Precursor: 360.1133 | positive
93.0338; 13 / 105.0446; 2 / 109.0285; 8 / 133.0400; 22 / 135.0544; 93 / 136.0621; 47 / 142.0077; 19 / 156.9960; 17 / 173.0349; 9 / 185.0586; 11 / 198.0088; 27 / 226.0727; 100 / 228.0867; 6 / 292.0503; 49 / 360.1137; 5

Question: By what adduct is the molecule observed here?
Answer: [M+H]+
Question: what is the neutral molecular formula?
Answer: C16H17N5O3S
Question: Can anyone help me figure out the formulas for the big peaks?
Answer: 292.0503 C11H10N5O3S+; 198.0088 C5H4N5O2S+; 156.9960 C6H5O3S+; 136.0621 C5H6N5+; 93.0338 C6H5O+
Question: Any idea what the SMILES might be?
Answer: n1c(NS(=O)(=O)c2ccc(OC3CCCC3)cc2)nn2cccnc12
Question: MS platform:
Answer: Bruker timsTOF Pro 2
Question: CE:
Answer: 40 eV
Question: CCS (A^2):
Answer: 191.2
